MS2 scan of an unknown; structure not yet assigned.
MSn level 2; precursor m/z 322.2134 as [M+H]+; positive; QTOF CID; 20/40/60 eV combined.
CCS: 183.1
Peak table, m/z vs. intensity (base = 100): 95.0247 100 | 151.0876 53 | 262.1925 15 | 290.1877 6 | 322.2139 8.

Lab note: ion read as [M+H]+, so M = 322.2134 - 1.0073 = 321.2061 Da.
Accurate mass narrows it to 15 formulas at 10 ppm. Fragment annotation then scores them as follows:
C10H27N9OS +0.6 ppm, 12%
C15H32NO4P -2.4 ppm, 100%
C17H27N3O3 +2.7 ppm, 100%
C16H32ClNO3 -3.0 ppm, 100%
C15H24FN7 -5.0 ppm, 97%
Fragment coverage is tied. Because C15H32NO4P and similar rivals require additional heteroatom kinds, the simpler C17H27N3O3 is chosen (+2.7 ppm; RDBE 6).
Breaking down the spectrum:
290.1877 C16H24N3O2+, loss of methanol (CH4O)
262.1925 C15H24N3O+, loss of C2H4O2
151.0876 C8H11N2O+, loss of C9H17NO2
95.0247 C4H3N2O+, loss of C13H25NO2
Possible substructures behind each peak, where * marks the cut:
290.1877 *C(=O)C1(NC(=O)c2cnn(C(C)(C)C)c2)CCC(C)CC1
262.1925 *C1(NC(=O)c2cnn(C(C)(C)C)c2)CCC(C)CC1
151.0876 *C(=O)c1cnn(C(C)(C)C)c1
95.0247 *C(=O)c1cnn(*)c1
The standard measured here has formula C17H27N3O3 and structure n1cc(C(=O)NC2(C(=O)OC)CCC(C)CC2)cn1C(C)(C)C.
